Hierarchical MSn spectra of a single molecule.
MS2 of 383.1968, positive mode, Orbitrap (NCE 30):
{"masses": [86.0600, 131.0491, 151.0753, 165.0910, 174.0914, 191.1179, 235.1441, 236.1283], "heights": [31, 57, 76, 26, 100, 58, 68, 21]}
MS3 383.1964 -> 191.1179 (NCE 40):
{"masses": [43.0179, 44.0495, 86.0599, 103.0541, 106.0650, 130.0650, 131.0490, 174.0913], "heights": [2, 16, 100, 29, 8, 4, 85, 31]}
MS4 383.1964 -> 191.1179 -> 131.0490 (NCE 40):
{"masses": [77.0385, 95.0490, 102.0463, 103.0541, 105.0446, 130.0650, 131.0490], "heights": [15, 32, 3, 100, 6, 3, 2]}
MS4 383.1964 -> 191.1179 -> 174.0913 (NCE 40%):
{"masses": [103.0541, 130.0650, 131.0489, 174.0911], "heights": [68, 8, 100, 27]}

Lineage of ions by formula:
C22H27N2O4+ -(C11H12O3)-> C11H15N2O+ -(C2H8N2)-> C9H7O+
C22H27N2O4+ -(C11H12O3)-> C11H15N2O+ -(H3N)-> C11H12NO+
- Which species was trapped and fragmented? [M+H]+
- Anyone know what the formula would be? C22H26N2O4
- Identify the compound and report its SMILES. COc1cccc(CCC(=O)N2CCNC(=O)CC2c2ccccc2)c1OC
